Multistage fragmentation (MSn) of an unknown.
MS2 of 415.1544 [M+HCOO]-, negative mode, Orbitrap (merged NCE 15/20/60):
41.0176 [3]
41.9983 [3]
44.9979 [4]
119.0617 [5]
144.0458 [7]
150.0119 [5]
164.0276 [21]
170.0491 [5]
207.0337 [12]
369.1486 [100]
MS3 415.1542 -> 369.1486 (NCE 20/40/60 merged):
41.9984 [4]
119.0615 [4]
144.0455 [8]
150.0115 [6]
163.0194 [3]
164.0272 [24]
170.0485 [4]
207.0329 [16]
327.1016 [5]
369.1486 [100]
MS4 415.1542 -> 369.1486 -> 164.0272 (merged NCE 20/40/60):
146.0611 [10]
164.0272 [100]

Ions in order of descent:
C21H24ClN4O3- -(CH2O2)-> C20H22ClN4O- -(C11H15N3O)-> C9H7ClN-
Formula	C20H23ClN4O
Smiles	CC(C)n1cc2c(n1)C(NC(=O)Cc1c[nH]c3cccc(Cl)c13)CCC2
Name	2-(4-chloro-1H-indol-3-yl)-N-[2-(propan-2-yl)-4,5,6,7-tetrahydro-2H-indazol-7-yl]acetamide
